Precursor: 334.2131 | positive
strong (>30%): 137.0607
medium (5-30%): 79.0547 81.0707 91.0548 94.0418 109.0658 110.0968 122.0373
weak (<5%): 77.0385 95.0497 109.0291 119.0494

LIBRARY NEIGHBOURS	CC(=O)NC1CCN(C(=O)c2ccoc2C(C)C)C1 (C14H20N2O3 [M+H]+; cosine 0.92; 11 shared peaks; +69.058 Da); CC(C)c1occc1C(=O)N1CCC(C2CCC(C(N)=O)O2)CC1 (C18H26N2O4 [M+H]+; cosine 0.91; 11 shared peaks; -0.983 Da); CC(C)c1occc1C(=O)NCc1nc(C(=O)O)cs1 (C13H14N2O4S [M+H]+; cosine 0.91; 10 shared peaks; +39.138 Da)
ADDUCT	[M+H]+
NEUTRAL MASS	333.2052
FORMULA	C18H27N3O3
SMILES	CC(C)c1occc1C(=O)N1CCC(N2CCCC2C(N)=O)CC1
INSTRUMENT	Bruker timsTOF Pro 2
COLLISION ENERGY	60 eV
CCS	249.2
